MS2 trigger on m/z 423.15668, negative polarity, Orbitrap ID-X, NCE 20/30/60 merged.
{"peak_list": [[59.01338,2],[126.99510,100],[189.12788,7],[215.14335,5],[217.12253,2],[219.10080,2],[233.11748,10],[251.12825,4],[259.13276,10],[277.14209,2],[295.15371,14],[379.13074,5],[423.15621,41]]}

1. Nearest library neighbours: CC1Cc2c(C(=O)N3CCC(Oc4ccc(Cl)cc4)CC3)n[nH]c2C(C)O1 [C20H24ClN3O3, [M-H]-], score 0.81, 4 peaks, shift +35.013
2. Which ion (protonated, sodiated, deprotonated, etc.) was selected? [M-H]-
3. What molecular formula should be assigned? C22H29ClO6
4. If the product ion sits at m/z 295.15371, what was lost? C6H5ClO
5. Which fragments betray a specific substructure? 59.01338 = acetate or sugar cross-ring ion
6. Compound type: Lipids and lipid-like molecules > Fatty Acyls > Eicosanoids
7. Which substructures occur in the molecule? carboxylic acid, alcohol, benzene ring, aryl chloride
8. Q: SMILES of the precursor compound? O=C(O)CCCC=CCC1C(O)CC(O)C1C=CC(O)COc1cccc(Cl)c1
9. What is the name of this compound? cloprostenol
